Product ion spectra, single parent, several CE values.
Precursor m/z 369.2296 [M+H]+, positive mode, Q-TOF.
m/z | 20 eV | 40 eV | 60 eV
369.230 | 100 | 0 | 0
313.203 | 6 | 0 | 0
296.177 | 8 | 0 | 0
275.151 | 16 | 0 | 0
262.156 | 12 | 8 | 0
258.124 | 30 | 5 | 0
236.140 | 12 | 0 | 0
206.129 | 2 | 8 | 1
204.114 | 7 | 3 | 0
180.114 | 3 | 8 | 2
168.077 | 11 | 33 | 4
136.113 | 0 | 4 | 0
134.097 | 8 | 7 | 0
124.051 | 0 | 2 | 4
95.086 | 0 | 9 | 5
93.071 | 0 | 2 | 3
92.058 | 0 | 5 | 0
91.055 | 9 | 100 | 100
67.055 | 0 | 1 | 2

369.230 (C21H29N4O2+) is most intense at low collision energy but is overtaken by 91.055 (C7H7+) at high collision energy.
Question: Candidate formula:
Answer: C21H28N4O2
Question: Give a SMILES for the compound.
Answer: C1CCCC2(C1)CN(C(=O)c1noc(CC)n1)CCN2Cc1ccccc1
